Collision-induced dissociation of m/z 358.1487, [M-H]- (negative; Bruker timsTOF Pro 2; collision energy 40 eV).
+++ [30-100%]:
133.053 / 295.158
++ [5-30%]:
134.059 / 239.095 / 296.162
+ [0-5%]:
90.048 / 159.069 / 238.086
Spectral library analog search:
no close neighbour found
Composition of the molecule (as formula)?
C20H25NO3S
Structure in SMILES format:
Cc1cc2c(o1)CC(C)(C)CC2NC(=O)c1cccc(CS(C)=O)c1
Common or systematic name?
3-(methanesulfinylmethyl)-N-(2,6,6-trimethyl-4,5,6,7-tetrahydro-1-benzofuran-4-yl)benzamide
